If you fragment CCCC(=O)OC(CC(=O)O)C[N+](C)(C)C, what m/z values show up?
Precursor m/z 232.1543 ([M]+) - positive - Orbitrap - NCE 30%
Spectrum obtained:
High [above 30% of base peak]	85.0280 [C4H5O2+]
Mid [5-30%]	60.0805 [C3H10N+]
Low [below 5%]	232.1544 [C11H22NO4+],173.0807 [C8H13O4+],144.1016 [C7H14NO2+],71.0488 [C4H7O+]
